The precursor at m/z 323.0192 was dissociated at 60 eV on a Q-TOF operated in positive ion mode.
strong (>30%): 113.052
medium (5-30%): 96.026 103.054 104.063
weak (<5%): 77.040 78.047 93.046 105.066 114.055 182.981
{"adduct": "[M+H]+", "neutral_mass": "322.0117", "formula": "C14H12BrFN2O", "smiles": "CC(C(=O)Nc1ccncc1F)c1ccc(Br)cc1"}
